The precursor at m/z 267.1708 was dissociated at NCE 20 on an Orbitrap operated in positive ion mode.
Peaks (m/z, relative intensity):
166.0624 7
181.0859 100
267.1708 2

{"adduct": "[M+H]+", "formula": "C14H22N2O3", "rdbe": "5", "class": "Benzenoids > Benzene and substituted derivatives > Phenylmethylamines", "groups": "methoxy, secondary amine, tertiary amine, benzene ring, piperazine", "smiles": "COc1ccc(CN2CCNCC2)c(OC)c1OC", "name": "Trimetazidine"}
